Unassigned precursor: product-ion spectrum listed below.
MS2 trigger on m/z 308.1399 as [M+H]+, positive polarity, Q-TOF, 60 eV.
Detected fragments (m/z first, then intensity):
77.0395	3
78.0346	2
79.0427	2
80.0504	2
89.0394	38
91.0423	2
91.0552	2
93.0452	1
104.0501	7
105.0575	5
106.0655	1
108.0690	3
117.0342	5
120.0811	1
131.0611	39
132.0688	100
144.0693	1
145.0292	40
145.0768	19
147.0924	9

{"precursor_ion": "C18H18N3O2+", "formula": "C18H17N3O2", "groups": "amide, benzene ring, furan, pyrimidine", "smiles": "Cc1ccnc(C(NC(=O)c2coc3ccccc23)C2CC2)n1", "name": "N-[cyclopropyl(4-methylpyrimidin-2-yl)methyl]-1-benzofuran-3-carboxamide"}
